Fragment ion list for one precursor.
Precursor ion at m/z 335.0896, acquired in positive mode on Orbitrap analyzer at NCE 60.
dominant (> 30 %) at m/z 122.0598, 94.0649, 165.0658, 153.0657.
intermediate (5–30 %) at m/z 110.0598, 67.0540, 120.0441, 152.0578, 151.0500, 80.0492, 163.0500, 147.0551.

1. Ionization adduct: [M+H]+
2. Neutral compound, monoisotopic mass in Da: 334.0833
3. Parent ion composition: C15H16ClN4O3+
4. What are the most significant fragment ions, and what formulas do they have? 165.0658 C8H9N2O2+, 122.0598 C7H8NO+, 94.0649 C6H8N+
5. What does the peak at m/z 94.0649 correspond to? C6H8N+
6. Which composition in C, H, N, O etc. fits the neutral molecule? C15H15ClN4O3
7. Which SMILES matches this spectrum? O=C(Nc1ccccc1Cl)N1CCC(c2cc(=O)[nH]c(=O)[nH]2)C1
